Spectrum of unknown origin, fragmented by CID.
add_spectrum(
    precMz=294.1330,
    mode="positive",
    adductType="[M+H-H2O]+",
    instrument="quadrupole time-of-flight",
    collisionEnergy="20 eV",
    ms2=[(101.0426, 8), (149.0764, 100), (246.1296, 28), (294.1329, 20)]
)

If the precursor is [M+H-H2O]+, then M = 294.1330 + 17.0033 = 311.1363 Da.
Of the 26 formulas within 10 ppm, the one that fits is C16H22FNO2S (+2.4 ppm, RDBE 6).
The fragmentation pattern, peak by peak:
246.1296 C15H17FNO+, loss of methanethiol (CH4S)
149.0764 C10H10F+, loss of C6H11NOS
101.0426 C5H9S+, loss of C11H12FNO
Annotation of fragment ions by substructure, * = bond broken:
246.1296 *CC(*)(C)CNC(=O)C1(c2cccc(F)c2)CCC1
149.0764 *C1(c2cccc(F)c2)CCC1
101.0426 *CC(*)(C)CSC
Top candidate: 1-(3-fluorophenyl)-N-[2-hydroxy-2-methyl-3-(methylsulfanyl)propyl]cyclobutane-1-carboxamide, C16H22FNO2S, SMILES CSCC(C)(O)CNC(=O)C1(c2cccc(F)c2)CCC1
